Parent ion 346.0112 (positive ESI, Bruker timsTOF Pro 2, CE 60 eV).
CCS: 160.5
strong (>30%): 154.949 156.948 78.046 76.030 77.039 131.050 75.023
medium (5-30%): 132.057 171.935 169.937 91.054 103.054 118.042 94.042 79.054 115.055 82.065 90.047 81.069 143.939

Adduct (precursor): [M+H]+
Formula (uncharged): C13H16BrNO3S
Proposed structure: C=CCN(CC=C)S(=O)(=O)c1cc(Br)ccc1OC
